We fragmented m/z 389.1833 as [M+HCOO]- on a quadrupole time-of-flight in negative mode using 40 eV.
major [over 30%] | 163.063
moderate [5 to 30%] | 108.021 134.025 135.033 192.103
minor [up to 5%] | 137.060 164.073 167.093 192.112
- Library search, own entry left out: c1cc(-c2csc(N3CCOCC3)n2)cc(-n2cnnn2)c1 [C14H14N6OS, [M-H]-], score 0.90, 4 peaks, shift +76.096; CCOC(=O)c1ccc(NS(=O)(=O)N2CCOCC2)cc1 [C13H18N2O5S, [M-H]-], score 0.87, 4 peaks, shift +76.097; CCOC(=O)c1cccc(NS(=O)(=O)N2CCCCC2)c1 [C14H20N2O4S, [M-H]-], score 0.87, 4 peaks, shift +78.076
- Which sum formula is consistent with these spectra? C18H24N4O3
- Report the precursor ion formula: C19H25N4O5-
- For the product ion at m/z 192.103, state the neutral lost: C8H11N3O3
- Which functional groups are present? urea, benzene ring, pyrazole
- Can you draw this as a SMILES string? CCOc1ccc2c(c1)C(NC(=O)NCc1cc(C)nn1C)CCO2
